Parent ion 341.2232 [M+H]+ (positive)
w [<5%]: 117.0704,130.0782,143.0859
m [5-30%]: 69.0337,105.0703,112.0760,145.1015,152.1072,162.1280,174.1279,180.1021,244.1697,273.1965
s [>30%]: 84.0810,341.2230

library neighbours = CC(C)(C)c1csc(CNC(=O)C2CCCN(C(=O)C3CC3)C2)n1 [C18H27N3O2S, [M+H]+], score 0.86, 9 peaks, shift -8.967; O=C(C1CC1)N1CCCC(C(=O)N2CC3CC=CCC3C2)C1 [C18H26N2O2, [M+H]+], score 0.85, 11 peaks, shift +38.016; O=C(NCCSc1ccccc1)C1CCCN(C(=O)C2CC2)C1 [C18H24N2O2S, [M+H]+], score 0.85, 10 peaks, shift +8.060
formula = C21H28N2O2
diagnostic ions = 84.0810 = tetrahydropyridinium (piperidine type)
name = 1-cyclopropanecarbonyl-3-{3-[(2-methylphenyl)methyl]azetidine-1-carbonyl}piperidine
smiles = Cc1ccccc1CC1CN(C(=O)C2CCCN(C(=O)C3CC3)C2)C1
instrument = Bruker timsTOF Pro 2
collision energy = 20/40/60 eV combined
ccs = 185.8
